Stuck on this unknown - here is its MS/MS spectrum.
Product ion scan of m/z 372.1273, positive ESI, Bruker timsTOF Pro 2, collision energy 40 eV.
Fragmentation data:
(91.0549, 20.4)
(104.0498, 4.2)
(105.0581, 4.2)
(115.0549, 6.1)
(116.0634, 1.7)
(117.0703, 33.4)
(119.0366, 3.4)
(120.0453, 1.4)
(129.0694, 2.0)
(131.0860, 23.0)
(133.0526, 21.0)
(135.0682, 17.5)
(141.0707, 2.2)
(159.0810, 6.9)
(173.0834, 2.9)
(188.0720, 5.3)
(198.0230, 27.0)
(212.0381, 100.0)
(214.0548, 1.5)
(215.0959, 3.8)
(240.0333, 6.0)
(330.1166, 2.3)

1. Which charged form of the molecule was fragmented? [M+H]+
2. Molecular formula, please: C20H21NO4S
3. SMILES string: CS(=O)(=O)c1ccc2c(c1)N(C(=O)CC1CC1c1ccccc1)CCO2
